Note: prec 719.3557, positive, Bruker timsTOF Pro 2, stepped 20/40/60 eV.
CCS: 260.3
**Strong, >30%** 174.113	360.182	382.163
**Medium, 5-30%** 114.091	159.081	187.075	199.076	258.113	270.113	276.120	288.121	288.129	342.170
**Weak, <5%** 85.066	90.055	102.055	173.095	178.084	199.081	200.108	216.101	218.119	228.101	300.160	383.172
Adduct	[2M+H]+
Neutral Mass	359.1733
Fragments	360.182 C20H26NO5+, 174.113 C8H16NO3+, 159.081 C11H11O+
Formula	C20H25NO5
Rdbe	9
Smiles	Cc1cc2occ(CC(=O)N(CCC(=O)O)C3CCOCC3)c2cc1C
Name	3-[2-(5,6-dimethyl-1-benzofuran-3-yl)-N-(oxan-4-yl)acetamido]propanoic acid
